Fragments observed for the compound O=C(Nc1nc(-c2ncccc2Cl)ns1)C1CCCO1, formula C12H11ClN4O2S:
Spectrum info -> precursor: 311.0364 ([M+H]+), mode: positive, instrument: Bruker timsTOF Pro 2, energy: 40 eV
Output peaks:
strong (>30%): 170.978 213.000
medium (5-30%): 71.050 [C4H7O+] 139.007
weak (<5%): 75.002 185.989 238.981 [C8H4ClN4OS+]
